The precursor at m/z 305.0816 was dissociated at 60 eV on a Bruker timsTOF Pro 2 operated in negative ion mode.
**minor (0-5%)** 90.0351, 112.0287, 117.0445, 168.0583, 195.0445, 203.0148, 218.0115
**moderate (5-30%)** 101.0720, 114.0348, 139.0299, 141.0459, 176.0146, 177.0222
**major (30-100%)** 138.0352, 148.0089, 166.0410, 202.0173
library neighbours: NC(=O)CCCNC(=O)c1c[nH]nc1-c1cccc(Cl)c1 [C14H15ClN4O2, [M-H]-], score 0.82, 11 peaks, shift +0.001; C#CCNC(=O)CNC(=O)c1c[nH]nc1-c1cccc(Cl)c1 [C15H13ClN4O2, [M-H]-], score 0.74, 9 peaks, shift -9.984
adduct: [M-H]-
formula: C14H15ClN4O2
fragments: 218.0115 C10H5ClN3O-, 202.0173 C10H5ClN3-, 177.0222 C9H6ClN2-, 166.0410 C10H4N3-, 141.0459 C9H5N2-, 139.0299 C9H3N2-, 101.0720 C4H9N2O-
smiles: C(=O)(NC(C)C(=O)NC)c1c[nH]nc1-c1cccc(Cl)c1
